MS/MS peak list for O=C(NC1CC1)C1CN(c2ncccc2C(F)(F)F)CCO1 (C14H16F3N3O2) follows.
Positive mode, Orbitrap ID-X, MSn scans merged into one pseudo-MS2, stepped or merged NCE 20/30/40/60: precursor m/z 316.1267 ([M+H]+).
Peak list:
large, > 30 %: 128.0305	231.0739
medium, 5–30 %: 56.0494	85.0521	126.0348	155.0413	169.0570	175.0477	189.0632	203.0789	213.0833	316.1268
small, ≤ 5 %: 167.0414	187.0477	239.0626	259.0690
